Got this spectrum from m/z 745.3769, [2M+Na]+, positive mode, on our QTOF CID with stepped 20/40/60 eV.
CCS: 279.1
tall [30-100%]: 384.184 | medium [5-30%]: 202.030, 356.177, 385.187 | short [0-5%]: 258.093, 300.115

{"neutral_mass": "361.1936", "fragments": "384.184 C18H27N5NaOS+, 202.030 C9H9NNaOS+", "formula": "C18H27N5OS", "rdbe": "8", "smiles": "CC(C)Cn1nnnc1SCC(=O)N(Cc1ccccc1)C(C)(C)C"}
